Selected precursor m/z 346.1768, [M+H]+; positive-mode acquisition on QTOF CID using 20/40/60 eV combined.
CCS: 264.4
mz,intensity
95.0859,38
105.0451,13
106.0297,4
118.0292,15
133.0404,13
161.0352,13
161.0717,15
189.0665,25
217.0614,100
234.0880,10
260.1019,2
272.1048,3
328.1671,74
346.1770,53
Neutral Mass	345.1689
Precursor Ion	C18H24N3O4+
Fragments	328.1671 C18H22N3O3+; 217.0614 C11H9N2O3+; 95.0859 C7H11+
Neutral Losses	H2O (water) to 328.1671
Formula	C18H23N3O4
Rdbe	9
Groups	amide; benzene ring; pyrimidine
Smiles	N(CC1CCC(C)(C)O1)C(=O)c1ccc2c(=O)n(CC)c(=O)[nH]c2c1
Name	N-[(5,5-dimethyloxolan-2-yl)methyl]-3-ethyl-2,4-dioxo-1,2,3,4-tetrahydroquinazoline-7-carboxamide
